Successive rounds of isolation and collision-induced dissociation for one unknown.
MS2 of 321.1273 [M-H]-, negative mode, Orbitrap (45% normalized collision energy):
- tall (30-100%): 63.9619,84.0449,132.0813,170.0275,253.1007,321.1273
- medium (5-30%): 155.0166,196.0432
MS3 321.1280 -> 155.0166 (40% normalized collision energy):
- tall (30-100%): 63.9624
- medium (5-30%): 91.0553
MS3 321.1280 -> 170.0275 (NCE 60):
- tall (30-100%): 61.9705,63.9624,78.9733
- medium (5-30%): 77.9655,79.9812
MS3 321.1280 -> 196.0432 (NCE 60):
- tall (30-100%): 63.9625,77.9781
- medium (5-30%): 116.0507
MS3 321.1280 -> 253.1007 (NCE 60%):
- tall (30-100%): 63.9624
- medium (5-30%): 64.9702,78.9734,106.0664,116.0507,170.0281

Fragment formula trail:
C16H21N2O3S- -(C9H14N2O)-> C7H7O2S-
C16H21N2O3S- -(C9H13NO)-> C7H8NO2S-
C16H21N2O3S- -(C7H11NO)-> C9H10NO2S-
C16H21N2O3S- -(C4H4O)-> C12H17N2O2S-
Formula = C16H22N2O3S
Smiles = C(=O)(C1CC1)N1CCC(NS(=O)(=O)c2ccccc2C)CC1
